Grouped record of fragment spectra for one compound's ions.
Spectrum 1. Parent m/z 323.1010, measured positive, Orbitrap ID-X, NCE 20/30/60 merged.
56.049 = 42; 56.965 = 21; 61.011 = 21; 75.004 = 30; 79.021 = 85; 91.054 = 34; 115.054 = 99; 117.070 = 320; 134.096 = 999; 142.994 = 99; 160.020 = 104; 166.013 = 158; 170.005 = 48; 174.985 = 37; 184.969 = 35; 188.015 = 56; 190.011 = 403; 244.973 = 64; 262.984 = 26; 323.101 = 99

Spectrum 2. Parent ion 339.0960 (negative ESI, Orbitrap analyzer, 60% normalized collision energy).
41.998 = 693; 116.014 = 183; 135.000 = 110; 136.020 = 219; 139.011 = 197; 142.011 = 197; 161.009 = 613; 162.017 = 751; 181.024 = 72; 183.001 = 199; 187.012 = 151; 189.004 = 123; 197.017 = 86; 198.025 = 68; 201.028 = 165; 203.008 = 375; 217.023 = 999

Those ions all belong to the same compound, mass 340.1043 from 323.1010 as [M+H-H2O]+, 340.1033 from 339.0960 as [M-H]-.
Question: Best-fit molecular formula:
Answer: C16H15F3N2O3
Question: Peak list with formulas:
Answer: from the [M-H]- precursor, 217.023 C8H4F3N2O2-; 203.008 C7H2F3N2O2-; 162.017 C6H3F3NO-; 161.009 C6H2F3NO-; 41.998 CNO-
Question: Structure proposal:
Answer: CC(O)(CNC(=O)c1c[nH]c(=O)c(C(F)(F)F)c1)c1ccccc1
